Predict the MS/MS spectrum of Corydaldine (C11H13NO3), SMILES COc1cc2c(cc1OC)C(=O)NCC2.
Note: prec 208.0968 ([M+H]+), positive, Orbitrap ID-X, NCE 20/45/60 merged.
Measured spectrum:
Ion m/z = 79.054 91.054 95.049 103.054 105.070 107.049 118.041 119.049 120.057 121.064 133.064 134.072 135.044 135.080 150.067 163.075 165.091 190.086 208.097
Abund = 0.10 0.05 0.03 0.07 0.11 0.06 0.04 0.04 0.03 0.07 0.07 0.08 0.10 0.03 0.31 0.03 0.38 0.03 1.00
annotation = [C6H7+] [C7H7+] [C6H7O+] [C8H7+] [C8H9+] [C7H7O+] [C8H6O+] [C8H7O+] [C8H8O+] [C8H9O+] [C9H9O+] [C9H10O+] [C8H7O2+] [C9H11O+] [C9H10O2+] [C10H11O2+] [C10H13O2+] [C11H12NO2+] [C11H14NO3+]
